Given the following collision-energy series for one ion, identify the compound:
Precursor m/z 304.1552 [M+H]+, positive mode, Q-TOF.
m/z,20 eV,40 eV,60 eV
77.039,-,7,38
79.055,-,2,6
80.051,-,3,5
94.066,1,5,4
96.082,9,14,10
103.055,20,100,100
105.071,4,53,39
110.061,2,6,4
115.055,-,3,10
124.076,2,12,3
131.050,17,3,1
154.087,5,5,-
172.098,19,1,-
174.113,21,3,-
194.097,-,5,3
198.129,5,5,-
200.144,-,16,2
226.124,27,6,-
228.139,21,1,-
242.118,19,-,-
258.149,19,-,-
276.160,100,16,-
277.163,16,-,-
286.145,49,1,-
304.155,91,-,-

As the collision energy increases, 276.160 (C16H22NO3+) gives way to 103.055 (C8H7+) as the dominant ion.
What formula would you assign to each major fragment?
286.145 C17H20NO3+, 276.160 C16H22NO3+, 258.149 C16H20NO2+, 242.118 C15H16NO2+, 228.139 C15H18NO+, 226.124 C15H16NO+, 200.144 C14H18N+, 174.113 C8H16NO3+
Assigned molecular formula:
C17H21NO4
Which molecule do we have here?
1-{bicyclo[4.2.0]octa-1,3,5-triene-7-carbonyl}-3-(methoxymethyl)piperidine-3-carboxylic acid
SMILES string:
COCC1(C(=O)O)CCCN(C(=O)C2Cc3ccccc32)C1
